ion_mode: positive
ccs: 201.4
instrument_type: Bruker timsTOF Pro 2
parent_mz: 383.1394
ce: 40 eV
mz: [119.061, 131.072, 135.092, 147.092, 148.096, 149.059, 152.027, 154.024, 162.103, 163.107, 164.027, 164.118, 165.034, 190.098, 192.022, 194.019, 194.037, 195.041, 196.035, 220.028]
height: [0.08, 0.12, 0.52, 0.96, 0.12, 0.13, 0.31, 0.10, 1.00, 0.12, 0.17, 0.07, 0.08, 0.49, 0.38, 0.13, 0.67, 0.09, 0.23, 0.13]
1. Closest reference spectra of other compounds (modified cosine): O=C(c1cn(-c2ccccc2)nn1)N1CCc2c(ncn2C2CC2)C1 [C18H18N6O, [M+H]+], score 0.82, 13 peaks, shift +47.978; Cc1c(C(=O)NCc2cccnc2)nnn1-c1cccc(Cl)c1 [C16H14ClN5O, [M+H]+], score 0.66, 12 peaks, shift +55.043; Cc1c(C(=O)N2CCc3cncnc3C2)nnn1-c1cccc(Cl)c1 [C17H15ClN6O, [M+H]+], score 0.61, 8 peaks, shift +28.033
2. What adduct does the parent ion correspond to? [M+H]+
3. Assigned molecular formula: C19H19ClN6O
4. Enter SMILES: Cc1c(C(=O)N2CCc3c(ncn3C3CC3)C2)nnn1-c1cccc(Cl)c1
